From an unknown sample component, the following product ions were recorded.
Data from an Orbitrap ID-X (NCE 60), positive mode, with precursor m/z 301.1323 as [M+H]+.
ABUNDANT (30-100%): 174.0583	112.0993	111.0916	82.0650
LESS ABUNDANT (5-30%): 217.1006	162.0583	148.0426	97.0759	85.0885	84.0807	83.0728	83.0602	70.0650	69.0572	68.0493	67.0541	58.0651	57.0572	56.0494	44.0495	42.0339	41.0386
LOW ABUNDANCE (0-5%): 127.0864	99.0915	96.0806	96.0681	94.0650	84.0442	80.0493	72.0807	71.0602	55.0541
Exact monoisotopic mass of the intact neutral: 300.1256. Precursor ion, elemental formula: C12H21N4O3S+. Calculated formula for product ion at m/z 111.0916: C6H11N2+. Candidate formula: C12H20N4O3S. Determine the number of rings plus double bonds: 5. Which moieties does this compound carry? tertiary amine; sulfonamide. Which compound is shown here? 1-(cyclopropanesulfonyl)-4-[(5-methyl-1,2,4-oxadiazol-3-yl)methyl]-1,4-diazepane. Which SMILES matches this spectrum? Cc1nc(CN2CCCN(S(=O)(=O)C3CC3)CC2)no1.
